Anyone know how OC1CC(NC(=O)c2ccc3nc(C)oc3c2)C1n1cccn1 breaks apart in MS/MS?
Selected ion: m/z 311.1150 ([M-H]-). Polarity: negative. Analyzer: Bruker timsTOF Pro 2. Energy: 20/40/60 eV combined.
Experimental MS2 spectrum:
67.030  2 [C3H3N2-], 132.047  18 [C8H6NO-], 135.057  10 [C7H7N2O-], 157.041  2 [C9H5N2O-], 175.051  58 [C9H7N2O2-], 186.044  21 [C10H6N2O2-], 201.067  25 [C11H9N2O2-], 225.067  6 [C13H9N2O2-], 266.094  5 [C15H12N3O2-], 293.105  100 [C16H13N4O2-], 311.115  11 [C16H15N4O3-].
Collision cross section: 176.1
